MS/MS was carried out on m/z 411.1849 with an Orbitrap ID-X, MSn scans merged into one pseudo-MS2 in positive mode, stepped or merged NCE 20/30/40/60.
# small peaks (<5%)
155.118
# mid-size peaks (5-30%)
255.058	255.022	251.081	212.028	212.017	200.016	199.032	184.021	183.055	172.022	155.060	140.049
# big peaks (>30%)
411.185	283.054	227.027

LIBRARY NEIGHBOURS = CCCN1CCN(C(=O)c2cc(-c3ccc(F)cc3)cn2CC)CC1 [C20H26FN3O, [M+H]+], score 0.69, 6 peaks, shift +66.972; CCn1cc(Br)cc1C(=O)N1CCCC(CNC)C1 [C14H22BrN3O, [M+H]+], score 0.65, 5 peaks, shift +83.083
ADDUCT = [M+H]+
NEUTRAL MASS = 410.1776
CANDIDATE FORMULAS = C22H26N4O2S (-0.1 ppm), C15H29ClFN6O2P (+3.4 ppm), C20H33Cl2FO3 (-3.5 ppm); 63 CHNOPSFCl formulas within 5 ppm
FORMULA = C22H26N4O2S
SMILES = CCCN1CCN(C(=O)c2ccc3c(c2)Sc2ncccc2C(=O)N3CC)CC1
